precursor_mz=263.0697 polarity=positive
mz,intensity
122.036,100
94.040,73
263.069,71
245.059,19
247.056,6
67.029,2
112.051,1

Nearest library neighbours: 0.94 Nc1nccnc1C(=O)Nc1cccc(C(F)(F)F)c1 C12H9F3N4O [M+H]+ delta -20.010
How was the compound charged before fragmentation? [M+H]+
Anyone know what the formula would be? C12H11ClN4O
Precursor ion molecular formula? C12H12ClN4O+
Exercise: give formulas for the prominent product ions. 245.059 C12H10ClN4+; 122.036 C5H4N3O+; 94.040 C4H4N3+
Best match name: 3-amino-N-(3-chloro-4-methylphenyl)pyrazine-2-carboxamide
Elucidated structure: Cc1ccc(NC(=O)c2nccnc2N)cc1Cl
Which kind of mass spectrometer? Bruker timsTOF Pro 2
CE: 20 eV
CCS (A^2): 165.9
